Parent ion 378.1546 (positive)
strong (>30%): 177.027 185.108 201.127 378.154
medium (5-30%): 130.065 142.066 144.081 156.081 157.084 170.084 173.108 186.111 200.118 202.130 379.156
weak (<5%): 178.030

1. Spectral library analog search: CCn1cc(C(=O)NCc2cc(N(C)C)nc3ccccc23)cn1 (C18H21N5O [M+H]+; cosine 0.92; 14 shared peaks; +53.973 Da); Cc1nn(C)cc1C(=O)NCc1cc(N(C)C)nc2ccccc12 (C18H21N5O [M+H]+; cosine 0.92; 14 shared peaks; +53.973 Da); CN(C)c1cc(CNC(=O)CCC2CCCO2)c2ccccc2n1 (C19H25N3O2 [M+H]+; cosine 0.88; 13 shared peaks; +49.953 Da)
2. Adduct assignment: [M+H]+
3. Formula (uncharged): C18H18F3N5O
4. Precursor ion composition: C18H19F3N5O+
5. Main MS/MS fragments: 185.108 C12H13N2+; 177.027 C6H4F3N2O+; 142.066 C10H8N+
6. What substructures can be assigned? amide, benzene ring, pyridine, pyrazole, trifluoromethyl
7. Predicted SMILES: CN(C)c1cc(CNC(=O)c2cnn(CC(F)(F)F)c2)c2ccccc2n1
8. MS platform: Bruker timsTOF Pro 2
9. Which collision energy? 40 eV
10. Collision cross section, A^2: 191.0
